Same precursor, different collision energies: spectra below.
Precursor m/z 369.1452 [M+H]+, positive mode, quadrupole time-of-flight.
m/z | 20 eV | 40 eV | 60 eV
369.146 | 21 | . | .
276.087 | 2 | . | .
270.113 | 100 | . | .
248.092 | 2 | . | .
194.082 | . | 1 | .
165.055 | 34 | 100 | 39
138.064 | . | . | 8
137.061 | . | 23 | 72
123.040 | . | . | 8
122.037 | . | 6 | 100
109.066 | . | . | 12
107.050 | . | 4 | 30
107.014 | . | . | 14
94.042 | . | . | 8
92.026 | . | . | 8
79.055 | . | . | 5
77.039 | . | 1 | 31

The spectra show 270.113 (C16H16NO3+) as the strongest signal at low energy, with 122.037 (C7H6O2+) taking its place at high energy.
1. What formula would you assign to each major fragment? 270.113 C16H16NO3+, 165.055 C9H9O3+, 137.061 C8H9O2+, 122.037 C7H6O2+, 109.066 C7H9O+, 107.050 C7H7O+, 77.039 C6H5+
2. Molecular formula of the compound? C20H20N2O5
3. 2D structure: COc1cc(OC)cc(C(=O)Nc2ccc(CN3C(=O)CCC3=O)cc2)c1
